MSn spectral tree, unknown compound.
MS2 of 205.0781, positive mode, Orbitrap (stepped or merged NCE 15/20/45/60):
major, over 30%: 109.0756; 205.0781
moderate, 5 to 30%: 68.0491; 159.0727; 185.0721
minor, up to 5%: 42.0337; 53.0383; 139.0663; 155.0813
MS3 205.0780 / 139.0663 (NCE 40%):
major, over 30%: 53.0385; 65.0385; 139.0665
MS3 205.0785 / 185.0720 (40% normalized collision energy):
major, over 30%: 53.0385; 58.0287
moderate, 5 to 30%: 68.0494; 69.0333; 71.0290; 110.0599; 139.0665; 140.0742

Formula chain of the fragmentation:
C8H11F2N2O2+, minus CH3FO2 gives C7H8FN2+
C8H11F2N2O2+, minus FH gives C8H10FN2O2+
Q: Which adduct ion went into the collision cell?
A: [M+H]+
Q: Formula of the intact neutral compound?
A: C8H10F2N2O2
Q: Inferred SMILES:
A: Cc1nn(C(F)F)c(C)c1CC(=O)O
